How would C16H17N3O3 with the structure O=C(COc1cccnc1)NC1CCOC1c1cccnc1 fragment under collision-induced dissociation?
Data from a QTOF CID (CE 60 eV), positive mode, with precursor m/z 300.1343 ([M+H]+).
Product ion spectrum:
LARGE (over 30%) at m/z 78.034 [C5H4N+], 80.050 [C5H6N+], 92.050 [C6H6N+], 93.057 [C6H7N+], 96.045 [C5H6NO+], 107.061 [C6H7N2+], 108.044 [C6H6NO+], 118.065 [C8H8N+], 135.056 [C7H7N2O+].
MEDIUM (5 to 30%) at m/z 91.054, 103.054 [C8H7+], 117.058 [C8H7N+], 119.063, 120.045 [C7H6NO+], 120.081 [C8H10N+], 130.065 [C9H8N+], 131.049 [C9H7O+], 133.076 [C8H9N2+], 146.060 [C9H8NO+], 148.076 [C9H10NO+].
